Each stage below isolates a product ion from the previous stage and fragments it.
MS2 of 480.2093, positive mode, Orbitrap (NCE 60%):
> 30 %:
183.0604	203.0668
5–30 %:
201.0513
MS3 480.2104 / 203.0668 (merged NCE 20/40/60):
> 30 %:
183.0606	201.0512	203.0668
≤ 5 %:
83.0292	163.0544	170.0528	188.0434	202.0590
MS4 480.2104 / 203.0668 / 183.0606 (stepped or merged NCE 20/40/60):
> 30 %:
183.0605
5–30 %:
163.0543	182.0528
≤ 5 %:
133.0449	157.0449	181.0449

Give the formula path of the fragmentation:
C27H28F2N3O3+, minus C14H19N3O3 gives C13H9F2+, minus FH gives C13H8F+
ADDUCT	[M+H]+
FORMULA	C27H27F2N3O3
SMILES	COC(=O)c1ccccc1NC(=O)CN1CCN(C(c2ccc(F)cc2)c2ccc(F)cc2)CC1
